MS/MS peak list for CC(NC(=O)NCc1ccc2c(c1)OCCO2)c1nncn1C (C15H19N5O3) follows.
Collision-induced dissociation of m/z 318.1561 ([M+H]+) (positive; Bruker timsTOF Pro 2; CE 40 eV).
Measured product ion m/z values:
30-100%:
84.0558 [C3H6N3+],110.0720 [C5H8N3+],149.0607 [C9H9O2+]
5-30%:
121.0657 [C8H9O+],123.0443 [C7H7O2+],127.0984 [C5H11N4+],153.0778 [C6H9N4O+]
0-5%:
77.0388 [C6H5+],91.0547 [C7H7+],93.0704 [C7H9+],105.0336 [C7H5O+],131.0492 [C9H7O+]
